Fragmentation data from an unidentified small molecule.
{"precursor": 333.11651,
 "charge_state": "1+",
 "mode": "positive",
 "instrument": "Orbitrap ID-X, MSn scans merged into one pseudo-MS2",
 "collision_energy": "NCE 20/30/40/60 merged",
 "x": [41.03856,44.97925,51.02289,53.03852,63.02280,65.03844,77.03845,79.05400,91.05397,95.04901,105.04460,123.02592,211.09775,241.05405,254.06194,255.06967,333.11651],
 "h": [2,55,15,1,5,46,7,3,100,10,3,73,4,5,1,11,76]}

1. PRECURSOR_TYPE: [M+H]+
2. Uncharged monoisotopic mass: 332.1096
3. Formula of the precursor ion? C19H17N4S+
4. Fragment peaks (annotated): 255.06967 C13H11N4S+; 241.05405 C12H9N4S+; 91.05397 C7H7+; 77.03845 C6H5+
5. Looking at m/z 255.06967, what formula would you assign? C13H11N4S+
6. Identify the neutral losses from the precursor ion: C6H6 (benzene) to 255.06967; C7H8 (toluene) to 241.05405
7. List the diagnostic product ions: 91.05397 = benzyl/tropylium; 77.03845 = phenyl
8. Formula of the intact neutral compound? C19H16N4S
9. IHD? 14
10. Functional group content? benzene ring; pyrazole
11. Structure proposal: Cn1nc(-c2ccccc2)c2c(=S)n(Cc3ccccc3)ncc21
